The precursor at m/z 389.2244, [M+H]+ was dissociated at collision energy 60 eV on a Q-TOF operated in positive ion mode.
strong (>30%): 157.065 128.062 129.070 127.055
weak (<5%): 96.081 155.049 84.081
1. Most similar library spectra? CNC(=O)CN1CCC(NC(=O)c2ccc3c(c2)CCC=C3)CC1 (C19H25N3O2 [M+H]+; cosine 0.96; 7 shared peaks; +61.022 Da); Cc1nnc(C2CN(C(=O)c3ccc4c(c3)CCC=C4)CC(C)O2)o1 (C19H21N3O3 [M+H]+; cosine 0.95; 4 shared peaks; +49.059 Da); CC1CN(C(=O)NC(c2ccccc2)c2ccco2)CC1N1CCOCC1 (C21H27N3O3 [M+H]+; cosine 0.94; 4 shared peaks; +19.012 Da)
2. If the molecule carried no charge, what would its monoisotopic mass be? 388.2162
3. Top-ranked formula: C22H29FN2O3
4. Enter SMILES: CC(C)C(F)C(=O)NCC1(O)CCN(C(=O)c2ccc3c(c2)CCC=C3)CC1
